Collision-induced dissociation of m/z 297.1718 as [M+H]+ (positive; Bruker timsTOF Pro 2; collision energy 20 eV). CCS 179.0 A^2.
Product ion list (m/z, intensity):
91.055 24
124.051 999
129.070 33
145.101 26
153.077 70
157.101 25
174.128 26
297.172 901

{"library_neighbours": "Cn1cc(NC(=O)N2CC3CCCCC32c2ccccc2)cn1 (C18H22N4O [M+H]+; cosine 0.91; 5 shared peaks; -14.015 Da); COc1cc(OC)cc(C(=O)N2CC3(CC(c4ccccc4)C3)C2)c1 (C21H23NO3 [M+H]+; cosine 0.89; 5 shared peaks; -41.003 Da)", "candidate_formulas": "C17H20N4O (+2.7 ppm), C13H28O5S (-4.1 ppm), C15H30Cl2O (-9.6 ppm); 20 CHNOPSFCl formulas within 10 ppm", "formula": "C17H20N4O", "fragments": "153.077 C6H9N4O+; 129.070 C10H9+; 124.051 C5H6N3O+", "groups": "urea; benzene ring; pyrazole", "smiles": "c1nn(C)cc1NC(=O)N1CC2(CCC2)C1c1ccccc1"}
